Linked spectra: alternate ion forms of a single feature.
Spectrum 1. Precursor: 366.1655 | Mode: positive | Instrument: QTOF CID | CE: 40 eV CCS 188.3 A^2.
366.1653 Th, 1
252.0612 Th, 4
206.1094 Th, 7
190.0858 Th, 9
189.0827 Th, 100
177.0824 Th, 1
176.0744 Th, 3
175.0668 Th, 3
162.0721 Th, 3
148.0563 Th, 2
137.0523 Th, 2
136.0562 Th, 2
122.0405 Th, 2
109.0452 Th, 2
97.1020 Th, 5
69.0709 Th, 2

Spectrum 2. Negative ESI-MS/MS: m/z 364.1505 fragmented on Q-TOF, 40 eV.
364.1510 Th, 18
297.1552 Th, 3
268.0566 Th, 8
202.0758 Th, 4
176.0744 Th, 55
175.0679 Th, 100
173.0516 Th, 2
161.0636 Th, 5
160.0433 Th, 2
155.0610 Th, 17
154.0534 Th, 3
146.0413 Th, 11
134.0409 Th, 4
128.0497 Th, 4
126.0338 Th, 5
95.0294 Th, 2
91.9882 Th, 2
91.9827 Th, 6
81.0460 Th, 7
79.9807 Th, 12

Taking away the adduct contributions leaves 365.1582 from 366.1655 as [M+H]+; 365.1578 from 364.1505 as [M-H]-.
Elemental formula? C18H24FN3O2S
Fragment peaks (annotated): from the [M-H]- precursor, 176.0744 C7H14NO2S-, 175.0679 C10H8FN2-, 155.0610 C10H7N2-, 146.0413 C9H5FN-, 79.9807 H2NO2S-
Deduced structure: O=S(=O)(CC1CCCCC1)NCCc1ccn(-c2ccc(F)cc2)n1
